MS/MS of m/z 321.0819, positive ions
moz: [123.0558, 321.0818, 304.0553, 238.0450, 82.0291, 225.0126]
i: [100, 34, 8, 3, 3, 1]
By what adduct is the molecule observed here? [M+H]+. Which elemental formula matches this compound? C14H13FN4O2S. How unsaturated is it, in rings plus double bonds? 10. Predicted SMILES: COc1cc(F)cc2sc(NC(=O)c3cnn(C)c3C)nc12. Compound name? N-(6-fluoro-4-methoxy-1,3-benzothiazol-2-yl)-1,5-dimethyl-1H-pyrazole-4-carboxamide. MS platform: Bruker timsTOF Pro 2. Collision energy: 20 eV. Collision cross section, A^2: 170.6.
